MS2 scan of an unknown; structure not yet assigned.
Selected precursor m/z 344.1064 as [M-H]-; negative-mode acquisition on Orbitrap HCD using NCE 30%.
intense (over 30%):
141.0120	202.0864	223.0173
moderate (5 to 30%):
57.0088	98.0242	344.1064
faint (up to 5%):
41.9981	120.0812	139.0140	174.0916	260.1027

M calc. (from [M-H]-): 344.1064 + 1.0073 = 345.1137 Da
There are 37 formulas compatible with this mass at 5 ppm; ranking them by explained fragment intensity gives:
C17H19N3O3S -3.0 ppm, 100%
C9H21ClFN7O2S -3.8 ppm, 100%
C16H21ClFNO4 -1.8 ppm, 95%
C10H22ClFN5O3P +1.1 ppm, 80%
C9H18ClF2N7O3 +2.6 ppm, 80%
Tie-break: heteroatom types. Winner C17H19N3O3S (-3.0 ppm, RDBE 10); runner-up C9H21ClFN7O2S needs more element kinds.
Which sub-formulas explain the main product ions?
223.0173 C9H7N2O3S-, loss of C8H11N
202.0864 C12H12NO2-, loss of C5H6N2OS
141.0120 C5H5N2OS-, loss of C12H13NO2
98.0242 C4H4NO2-, loss of C13H14N2OS
57.0088 CHN2O-, loss of C16H17NO2S
Substructure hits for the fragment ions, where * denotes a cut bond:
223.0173 *C(=O)CCC(=O)NNC(=O)c1cccs1
202.0864 *C(=O)CCC(=O)Nc1ccc(C)c(C)c1
141.0120 *NNC(=O)c1cccs1
The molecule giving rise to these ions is Cc1ccc(NC(=O)CCC(=O)NNC(=O)c2cccs2)cc1C (C17H19N3O3S).
